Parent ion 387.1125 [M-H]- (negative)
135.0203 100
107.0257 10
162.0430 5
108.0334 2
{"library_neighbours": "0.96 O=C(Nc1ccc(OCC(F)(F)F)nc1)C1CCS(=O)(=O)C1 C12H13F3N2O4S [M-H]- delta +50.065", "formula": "C20H21ClN2O4", "fragments": "162.0430 C8H6N2O2-, 135.0203 C6H3N2O2-, 107.0257 C5H3N2O-", "rdbe": "11", "groups": "ester; amide; methoxy; benzene ring; pyridine; aryl chloride", "smiles": "Clc1ccc(Cn2cc(NC(=O)C3CC(C)(C(=O)OC)C3)ccc2=O)cc1", "instrument": "Bruker timsTOF Pro 2", "collision_energy": "60 eV", "ccs": "204.0"}
